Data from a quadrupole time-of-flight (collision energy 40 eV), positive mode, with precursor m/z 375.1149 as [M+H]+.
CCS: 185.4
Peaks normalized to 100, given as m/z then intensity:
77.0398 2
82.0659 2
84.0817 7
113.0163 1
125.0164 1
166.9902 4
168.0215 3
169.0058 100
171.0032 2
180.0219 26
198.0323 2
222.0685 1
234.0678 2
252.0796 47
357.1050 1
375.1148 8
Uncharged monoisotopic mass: 374.1067
m/z 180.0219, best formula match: C9H7ClNO+
What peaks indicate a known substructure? 84.0817 = tetrahydropyridinium (piperidine type)
Based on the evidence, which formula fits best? C16H23ClN2O4S
Q: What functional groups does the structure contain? carboxylic acid; tertiary amine; sulfonamide; benzene ring; piperidine; aryl chloride
Suggested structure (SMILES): CCCS(=O)(=O)NC1CCN(Cc2c(Cl)cccc2C(=O)O)CC1
